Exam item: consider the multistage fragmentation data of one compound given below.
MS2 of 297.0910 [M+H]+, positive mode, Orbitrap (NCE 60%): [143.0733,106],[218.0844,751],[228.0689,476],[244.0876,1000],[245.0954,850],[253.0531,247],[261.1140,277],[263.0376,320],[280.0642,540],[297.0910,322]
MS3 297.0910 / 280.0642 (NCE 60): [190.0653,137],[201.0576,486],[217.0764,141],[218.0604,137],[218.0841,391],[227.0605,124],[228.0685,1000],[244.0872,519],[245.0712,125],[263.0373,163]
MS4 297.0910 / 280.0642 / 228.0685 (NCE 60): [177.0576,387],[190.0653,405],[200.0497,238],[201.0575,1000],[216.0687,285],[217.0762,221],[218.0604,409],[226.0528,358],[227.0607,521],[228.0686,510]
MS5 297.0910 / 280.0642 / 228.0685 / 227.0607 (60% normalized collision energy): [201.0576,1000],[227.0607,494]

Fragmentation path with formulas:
C16H14ClN4+, minus H3N gives C16H11ClN3+, minus ClH3N gives C16H8N2+, minus H gives C16H7N2+
Neutral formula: C16H13ClN4. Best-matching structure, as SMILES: Nc1ccc(-c2cnc(N)c(-c3ccc(Cl)cc3)c2)cn1.
